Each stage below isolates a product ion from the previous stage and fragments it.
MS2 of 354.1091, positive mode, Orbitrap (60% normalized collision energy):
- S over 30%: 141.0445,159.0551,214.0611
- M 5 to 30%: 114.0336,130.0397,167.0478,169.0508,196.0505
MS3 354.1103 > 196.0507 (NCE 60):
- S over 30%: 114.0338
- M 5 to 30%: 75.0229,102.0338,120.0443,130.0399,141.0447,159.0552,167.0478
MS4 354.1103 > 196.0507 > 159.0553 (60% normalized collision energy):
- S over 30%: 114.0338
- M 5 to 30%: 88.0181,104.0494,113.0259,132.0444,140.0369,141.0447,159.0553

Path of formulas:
C19H12N7O+ -(C8H6N4)-> C11H6N3O+
Give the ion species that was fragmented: [M+H]+. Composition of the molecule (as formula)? C19H11N7O. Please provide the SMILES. N#Cc1cccc(-n2ccc(-c3nc(-c4n[nH]c5ccccc45)no3)n2)c1.
